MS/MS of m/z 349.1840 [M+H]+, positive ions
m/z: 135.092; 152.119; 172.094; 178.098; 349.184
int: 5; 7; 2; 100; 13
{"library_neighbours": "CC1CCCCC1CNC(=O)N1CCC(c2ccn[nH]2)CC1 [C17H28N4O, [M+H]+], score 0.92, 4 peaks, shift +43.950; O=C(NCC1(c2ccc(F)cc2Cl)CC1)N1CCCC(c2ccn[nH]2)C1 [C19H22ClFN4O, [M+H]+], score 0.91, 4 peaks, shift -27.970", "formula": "C18H22F2N4O", "groups": "urea; benzene ring; piperidine; pyrazole; aryl fluoride", "smiles": "CC(CNC(=O)N1CCC(c2ccn[nH]2)CC1)c1ccc(F)cc1F", "instrument": "Bruker timsTOF Pro 2", "collision_energy": "20 eV", "ccs": "174.0"}
